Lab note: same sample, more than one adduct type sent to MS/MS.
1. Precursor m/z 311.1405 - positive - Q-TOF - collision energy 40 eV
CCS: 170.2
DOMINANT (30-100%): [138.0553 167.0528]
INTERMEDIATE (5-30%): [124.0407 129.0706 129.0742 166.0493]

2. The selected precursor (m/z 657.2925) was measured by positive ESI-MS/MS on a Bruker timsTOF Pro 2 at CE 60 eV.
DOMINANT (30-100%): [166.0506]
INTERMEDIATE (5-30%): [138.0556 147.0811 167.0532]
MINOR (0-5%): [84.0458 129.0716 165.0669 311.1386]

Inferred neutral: 328.1438 from 311.1405 as [M+H-H2O]+; 328.1426 from 657.2925 as [2M+H]+
- What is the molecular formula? C18H20N2O4
- Interpreted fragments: from the [M+H-H2O]+ precursor, 166.0493 C8H8NO3+, 138.0553 C7H8NO2+, 129.0706 C10H9+, 124.0407 C6H6NO2+
- What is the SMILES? Cc1cc(O)cc(=O)n1CC(=O)NC1c2ccccc2CCC1O
